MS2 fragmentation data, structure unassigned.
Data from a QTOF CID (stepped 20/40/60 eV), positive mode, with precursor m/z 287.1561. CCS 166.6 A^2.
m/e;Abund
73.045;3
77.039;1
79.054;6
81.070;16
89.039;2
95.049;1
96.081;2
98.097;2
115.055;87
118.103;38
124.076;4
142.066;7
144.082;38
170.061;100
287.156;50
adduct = [M+H]+
formula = C17H19FN2O
name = 3-(fluoromethyl)-1-(5-phenyl-1H-pyrrole-2-carbonyl)piperidine
smiles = O=C(c1ccc(-c2ccccc2)[nH]1)N1CCCC(CF)C1
